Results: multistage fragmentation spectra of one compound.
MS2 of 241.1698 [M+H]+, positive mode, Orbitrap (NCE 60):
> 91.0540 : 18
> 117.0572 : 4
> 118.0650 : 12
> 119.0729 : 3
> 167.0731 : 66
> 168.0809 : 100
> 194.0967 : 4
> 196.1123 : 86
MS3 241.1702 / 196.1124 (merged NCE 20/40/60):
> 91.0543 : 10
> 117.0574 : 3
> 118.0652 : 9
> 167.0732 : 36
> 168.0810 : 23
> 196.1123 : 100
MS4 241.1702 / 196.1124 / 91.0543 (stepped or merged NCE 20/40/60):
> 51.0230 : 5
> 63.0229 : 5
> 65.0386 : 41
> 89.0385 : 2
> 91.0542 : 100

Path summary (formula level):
C16H21N2+, minus C2H7N gives C14H14N+, minus C7H7N gives C7H7+
Q: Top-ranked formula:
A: C16H20N2
Q: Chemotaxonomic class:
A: Organoheterocyclic compounds > Pyridines and derivatives > Pheniramines
Q: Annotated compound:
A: pheniramine
Q: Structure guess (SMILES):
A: CN(C)CCC(c1ccccc1)c1ccccn1
